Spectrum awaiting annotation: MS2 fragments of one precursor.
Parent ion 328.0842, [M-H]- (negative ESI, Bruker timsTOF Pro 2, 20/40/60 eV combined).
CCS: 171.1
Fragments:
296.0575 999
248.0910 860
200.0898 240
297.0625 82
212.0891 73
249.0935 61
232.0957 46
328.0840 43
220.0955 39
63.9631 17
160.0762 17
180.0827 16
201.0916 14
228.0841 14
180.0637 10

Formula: C12H18F3NO4S
Groups: ester; methoxy; sulfonamide; trifluoromethyl
Smiles: C1(CNS(=O)(=O)CC2(C(=O)OC)CC2)CC(C(F)(F)F)C1
